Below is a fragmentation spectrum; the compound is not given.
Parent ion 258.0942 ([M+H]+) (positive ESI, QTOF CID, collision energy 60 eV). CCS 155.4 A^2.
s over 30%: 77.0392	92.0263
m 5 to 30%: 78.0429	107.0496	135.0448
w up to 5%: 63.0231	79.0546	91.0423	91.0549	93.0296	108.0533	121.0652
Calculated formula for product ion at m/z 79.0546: C6H7+. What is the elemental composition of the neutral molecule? C12H13F2NO3. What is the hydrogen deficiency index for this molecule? 6. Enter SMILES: COc1cccc(C(=O)N2CC(OC(F)F)C2)c1.
